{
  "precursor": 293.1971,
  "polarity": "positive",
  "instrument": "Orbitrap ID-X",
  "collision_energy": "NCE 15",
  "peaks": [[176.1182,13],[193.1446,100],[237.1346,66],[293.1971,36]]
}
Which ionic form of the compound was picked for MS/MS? [M+H]+. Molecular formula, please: C15H24N4O2. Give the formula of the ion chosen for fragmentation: C15H25N4O2+. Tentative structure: CC(C)(C)OC(=O)NC1CCCN(c2ncccc2N)C1.
